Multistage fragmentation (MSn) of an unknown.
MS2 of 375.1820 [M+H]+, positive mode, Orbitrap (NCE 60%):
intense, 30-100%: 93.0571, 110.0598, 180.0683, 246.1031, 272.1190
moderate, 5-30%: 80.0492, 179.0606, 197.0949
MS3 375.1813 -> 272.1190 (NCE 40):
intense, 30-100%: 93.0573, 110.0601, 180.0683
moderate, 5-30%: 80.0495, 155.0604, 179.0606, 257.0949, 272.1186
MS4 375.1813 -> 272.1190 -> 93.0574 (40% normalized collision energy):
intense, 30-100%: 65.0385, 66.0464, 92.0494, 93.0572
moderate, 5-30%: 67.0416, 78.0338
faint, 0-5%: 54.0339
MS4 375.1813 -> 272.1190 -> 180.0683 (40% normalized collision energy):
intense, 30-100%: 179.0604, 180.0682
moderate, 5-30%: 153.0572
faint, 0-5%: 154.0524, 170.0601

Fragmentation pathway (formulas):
C22H23N4O2+ -(C4H9NO2)-> C18H14N3+ -(C12H7N2)-> C6H7N+
C22H23N4O2+ -(C4H9NO2)-> C18H14N3+ -(C6H6N)-> C12H8N2+
Q: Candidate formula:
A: C22H22N4O2
Q: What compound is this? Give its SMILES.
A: CC(C)OC(=O)NC1Cc2c(n(Cc3ccccn3)c3ccc(C#N)cc23)C1
